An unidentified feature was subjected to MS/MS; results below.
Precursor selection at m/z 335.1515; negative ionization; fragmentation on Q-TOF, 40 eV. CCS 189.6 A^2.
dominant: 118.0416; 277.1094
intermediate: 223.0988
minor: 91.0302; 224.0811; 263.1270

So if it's [M-H]-, the molecule itself is 335.1515 + 1.0073 = 336.1588 Da.
Formula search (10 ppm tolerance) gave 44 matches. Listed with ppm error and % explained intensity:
C10H22FN8O2P +0.1 ppm, 100%
C19H20N4O2 +0.4 ppm, 98%
C9H18F2N10O2 +1.6 ppm, 99%
C12H17FN10O +5.0 ppm, 100%
C17H19F3N4 +7.7 ppm, 100%
Coverage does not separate C19H20N4O2 from C17H19F3N4; the formula is C19H20N4O2 (+0.4 ppm, RDBE 12).
Main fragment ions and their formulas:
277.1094 C16H13N4O-, loss of C3H6O
223.0988 C13H11N4-, loss of C6H8O2
118.0416 C6H4N3-, loss of C13H15NO2
Assign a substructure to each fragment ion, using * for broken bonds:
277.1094 *C(C)C(=O)Nc1ccc(Cc2nnc3ccccn23)cc1
223.0988 *Nc1ccc(Cc2nnc3ccccn23)cc1
118.0416 *c1nnc2ccccn12
The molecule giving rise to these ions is C=CCOC(C)C(=O)Nc1ccc(Cc2nnc3ccccn23)cc1 (C19H20N4O2).
